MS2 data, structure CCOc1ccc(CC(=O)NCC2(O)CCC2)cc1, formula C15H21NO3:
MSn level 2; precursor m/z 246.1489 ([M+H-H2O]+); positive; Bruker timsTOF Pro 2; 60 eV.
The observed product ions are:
mz,intensity
77.0387,554
79.0543,95
107.0494,999
CCS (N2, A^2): 162.4
